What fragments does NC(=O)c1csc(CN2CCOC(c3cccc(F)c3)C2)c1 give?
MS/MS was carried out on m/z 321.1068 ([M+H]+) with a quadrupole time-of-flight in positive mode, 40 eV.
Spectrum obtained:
85.011 71 "C4H5S+", 97.011 34, 112.023 35, 113.006 687 "C5H5OS+", 122.991 20,
140.017 1000 "C6H6NOS+"
Ion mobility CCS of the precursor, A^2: 180.0
